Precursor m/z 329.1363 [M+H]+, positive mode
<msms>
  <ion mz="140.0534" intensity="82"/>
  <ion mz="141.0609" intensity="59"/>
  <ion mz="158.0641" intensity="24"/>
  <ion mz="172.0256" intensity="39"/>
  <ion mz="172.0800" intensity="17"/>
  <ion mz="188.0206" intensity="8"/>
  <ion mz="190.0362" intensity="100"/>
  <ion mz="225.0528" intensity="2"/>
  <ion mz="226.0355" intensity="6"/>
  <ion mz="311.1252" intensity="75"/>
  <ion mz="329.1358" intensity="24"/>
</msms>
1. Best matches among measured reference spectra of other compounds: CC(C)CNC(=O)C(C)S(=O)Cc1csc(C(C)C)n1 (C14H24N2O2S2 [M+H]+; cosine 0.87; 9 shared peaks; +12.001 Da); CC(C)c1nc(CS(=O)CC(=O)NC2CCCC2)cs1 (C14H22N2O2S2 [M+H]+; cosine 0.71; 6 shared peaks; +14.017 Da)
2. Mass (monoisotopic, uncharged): 328.1279
3. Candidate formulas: C20H21FOS (-2.1 ppm), C7H17F5N6O3 (+2.4 ppm), C15H24N2O2S2 (+3.4 ppm), C14H20N2O7 (+6.0 ppm), C10H22F2N6S2 (-7.7 ppm); 58 CHNOPSFCl formulas within 10 ppm
4. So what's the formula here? C15H24N2O2S2
5. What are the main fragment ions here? 311.1252 C15H23N2OS2+; 190.0362 C7H12NOS2+; 188.0206 C7H10NOS2+; 172.0800 C8H14NOS+; 172.0256 C7H10NS2+; 158.0641 C7H12NOS+; 141.0609 C7H11NS+; 140.0534 C7H10NS+
6. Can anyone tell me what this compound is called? N-cyclopentyl-2-{[2-(propan-2-yl)-1,3-thiazol-4-yl]methanesulfinyl}propanamide
7. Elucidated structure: CC(C)c1nc(CS(=O)C(C)C(=O)NC2CCCC2)cs1
8. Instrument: Bruker timsTOF Pro 2
9. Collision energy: 20 eV
